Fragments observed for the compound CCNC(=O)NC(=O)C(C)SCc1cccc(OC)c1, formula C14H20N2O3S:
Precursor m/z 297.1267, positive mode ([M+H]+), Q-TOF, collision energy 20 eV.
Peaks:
ms2 <- data.frame(productMz = c(297.128, 226.090, 209.064, 181.069, 147.081, 143.082, 121.066, 91.055, 89.072),
  intensity = c(3, 3, 13, 37, 13, 3, 100, 2, 3),
  annotation = c("C14H21N2O3S+", "C11H16NO2S+", "C11H13O2S+", "C10H13OS+", NA, "C6H11N2O2+", "C8H9O+", "C7H7+", "C3H9N2O+"))
Collision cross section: 161.2
